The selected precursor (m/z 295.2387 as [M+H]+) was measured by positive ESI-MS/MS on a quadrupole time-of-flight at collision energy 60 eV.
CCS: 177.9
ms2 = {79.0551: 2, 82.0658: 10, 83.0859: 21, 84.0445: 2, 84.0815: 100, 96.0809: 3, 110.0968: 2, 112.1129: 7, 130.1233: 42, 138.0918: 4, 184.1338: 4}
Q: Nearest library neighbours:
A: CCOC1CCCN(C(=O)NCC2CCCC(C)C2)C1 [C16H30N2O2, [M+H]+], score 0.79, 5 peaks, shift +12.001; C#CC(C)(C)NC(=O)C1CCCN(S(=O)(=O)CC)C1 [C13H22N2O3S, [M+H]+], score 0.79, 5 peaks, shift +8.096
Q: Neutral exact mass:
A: 294.2307
Q: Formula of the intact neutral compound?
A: C17H30N2O2
Q: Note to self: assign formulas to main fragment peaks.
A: 184.1338 C10H18NO2+; 138.0918 C8H12NO+; 130.1233 C7H16NO+; 112.1129 C7H14N+; 96.0809 C6H10N+; 84.0815 C5H10N+; 83.0859 C6H11+; 82.0658 C5H8N+
Q: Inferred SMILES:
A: CCOCC1CCN(C(=O)C2CN(C3CCCCC3)C2)C1
